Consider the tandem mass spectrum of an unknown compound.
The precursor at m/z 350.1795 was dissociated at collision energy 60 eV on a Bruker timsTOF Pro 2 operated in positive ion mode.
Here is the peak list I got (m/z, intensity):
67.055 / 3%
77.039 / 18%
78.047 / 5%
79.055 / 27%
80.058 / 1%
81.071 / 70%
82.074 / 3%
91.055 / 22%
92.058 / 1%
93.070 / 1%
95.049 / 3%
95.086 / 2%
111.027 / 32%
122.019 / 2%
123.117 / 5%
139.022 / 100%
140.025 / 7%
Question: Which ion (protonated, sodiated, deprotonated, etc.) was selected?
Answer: [M+H]+
Question: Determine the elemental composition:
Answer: C19H27NO3S
Question: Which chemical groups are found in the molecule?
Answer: amide; sulfone; benzene ring
Question: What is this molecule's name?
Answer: N-(1-{bicyclo[2.2.1]heptan-2-yl}ethyl)-3-(4-methylbenzenesulfonyl)propanamide
Question: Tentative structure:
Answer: Cc1ccc(S(=O)(=O)CCC(=O)NC(C)C2CC3CCC2C3)cc1
